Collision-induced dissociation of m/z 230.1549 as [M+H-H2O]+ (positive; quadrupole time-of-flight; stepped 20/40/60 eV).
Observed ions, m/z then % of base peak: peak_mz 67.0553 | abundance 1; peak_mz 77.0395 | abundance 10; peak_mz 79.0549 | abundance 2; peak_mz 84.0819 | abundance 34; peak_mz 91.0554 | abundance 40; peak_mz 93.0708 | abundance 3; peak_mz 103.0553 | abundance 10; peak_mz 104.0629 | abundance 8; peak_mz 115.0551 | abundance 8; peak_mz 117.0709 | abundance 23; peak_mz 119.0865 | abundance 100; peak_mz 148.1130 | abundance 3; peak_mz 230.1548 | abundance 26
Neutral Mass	247.1572
Candidate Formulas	C12H22FNO3 (-0.7 ppm), C15H21NO2 (+3.9 ppm), C10H22ClN5 (+7.3 ppm); 5 CHNOPSFCl formulas within 10 ppm
Formula	C15H21NO2
Fragments	119.0865 C9H11+; 117.0709 C9H9+; 115.0551 C9H7+; 104.0629 C8H8+; 103.0553 C8H7+; 91.0554 C7H7+; 84.0819 C5H10N+; 77.0395 C6H5+
Groups	amide; alcohol; benzene ring
Smiles	CCc1ccccc1CC(=O)NCC(O)C1CC1
Name	N-(2-cyclopropyl-2-hydroxyethyl)-2-(2-ethylphenyl)acetamide
